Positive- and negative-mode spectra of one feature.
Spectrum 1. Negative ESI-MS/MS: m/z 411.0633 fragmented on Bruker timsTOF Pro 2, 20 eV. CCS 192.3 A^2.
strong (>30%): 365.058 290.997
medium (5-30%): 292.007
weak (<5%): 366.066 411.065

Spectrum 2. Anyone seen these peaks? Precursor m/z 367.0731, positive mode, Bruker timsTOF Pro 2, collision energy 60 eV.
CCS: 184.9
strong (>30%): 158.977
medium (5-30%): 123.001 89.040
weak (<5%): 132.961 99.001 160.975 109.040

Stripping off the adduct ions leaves 366.0651 from 411.0633 as [M+HCOO]-, 366.0658 from 367.0731 as [M+H]+.
Predicted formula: C16H16Cl2N4O2. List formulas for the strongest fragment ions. from the [M+HCOO]- precursor, 365.058 C16H15Cl2N4O2-, 292.007 C13H8Cl2N3O-. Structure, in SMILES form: Cc1noc2ncnc(N(CCCO)Cc3ccc(Cl)c(Cl)c3)c12. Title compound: 3-{[(3,4-dichlorophenyl)methyl]({3-methyl-[1,2]oxazolo[5,4-d]pyrimidin-4-yl})amino}propan-1-ol.
